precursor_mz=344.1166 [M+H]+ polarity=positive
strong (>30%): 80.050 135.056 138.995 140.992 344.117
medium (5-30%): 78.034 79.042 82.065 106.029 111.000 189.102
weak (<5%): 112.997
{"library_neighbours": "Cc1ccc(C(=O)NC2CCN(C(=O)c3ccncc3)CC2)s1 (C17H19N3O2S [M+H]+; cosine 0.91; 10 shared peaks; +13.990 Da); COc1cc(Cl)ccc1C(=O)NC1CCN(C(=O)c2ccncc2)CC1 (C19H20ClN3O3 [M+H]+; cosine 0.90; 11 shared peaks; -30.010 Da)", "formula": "C18H18ClN3O2", "fragments": "189.102 C11H13N2O+; 138.995 C7H4ClO+; 135.056 C7H7N2O+; 106.029 C6H4NO+; 80.050 C5H6N+", "smiles": "O=C(NC1CCN(C(=O)c2ccncc2)CC1)c1ccccc1Cl", "instrument": "Bruker timsTOF Pro 2", "collision_energy": "stepped 20/40/60 eV", "ccs": "187.8"}
